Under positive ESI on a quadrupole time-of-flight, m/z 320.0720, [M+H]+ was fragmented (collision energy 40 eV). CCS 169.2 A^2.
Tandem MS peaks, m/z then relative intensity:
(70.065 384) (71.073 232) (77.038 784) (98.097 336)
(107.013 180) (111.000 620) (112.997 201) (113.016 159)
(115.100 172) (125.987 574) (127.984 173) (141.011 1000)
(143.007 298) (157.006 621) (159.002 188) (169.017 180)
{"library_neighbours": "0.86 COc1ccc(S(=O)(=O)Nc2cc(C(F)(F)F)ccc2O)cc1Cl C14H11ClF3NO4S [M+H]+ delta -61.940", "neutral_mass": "319.0645", "formula": "C13H18ClNO4S", "rdbe": "5", "groups": "methoxy; sulfonamide; benzene ring; morpholine; aryl chloride", "name": "4-(4-chloro-3-methoxybenzenesulfonyl)-2,6-dimethylmorpholine", "smiles": "COc1cc(S(=O)(=O)N2CC(C)OC(C)C2)ccc1Cl"}
